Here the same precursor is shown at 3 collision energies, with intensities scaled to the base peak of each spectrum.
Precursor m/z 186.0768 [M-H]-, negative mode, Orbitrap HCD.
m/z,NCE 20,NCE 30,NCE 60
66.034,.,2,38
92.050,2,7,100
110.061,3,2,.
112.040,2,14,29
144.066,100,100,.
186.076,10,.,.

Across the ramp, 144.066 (C6H10NO3-) is the base peak at the low end and 92.050 (C6H6N-) at the high end.
1. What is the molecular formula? C8H13NO4
2. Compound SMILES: COC1CC(C(=O)O)N(C(C)=O)C1
